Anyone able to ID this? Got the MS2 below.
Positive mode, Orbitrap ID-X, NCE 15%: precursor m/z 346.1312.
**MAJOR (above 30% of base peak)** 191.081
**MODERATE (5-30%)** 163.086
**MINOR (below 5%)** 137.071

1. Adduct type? [M+H]+
2. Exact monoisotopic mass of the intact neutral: 345.1244
3. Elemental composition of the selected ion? C18H21ClN3O2+
4. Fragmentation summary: 191.081 C10H11N2O2+; 163.086 C9H11N2O+; 137.071 C7H9N2O+
5. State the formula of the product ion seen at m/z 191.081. C10H11N2O2+
6. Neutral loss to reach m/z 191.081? C8H10ClN
7. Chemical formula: C18H20ClN3O2
8. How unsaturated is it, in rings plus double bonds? 10
9. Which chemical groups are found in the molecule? amide, benzene ring, aryl chloride
10. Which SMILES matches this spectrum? n1c2c(cc(=O)n1C(C)C(=O)NCCc1ccc(Cl)cc1)CCC2
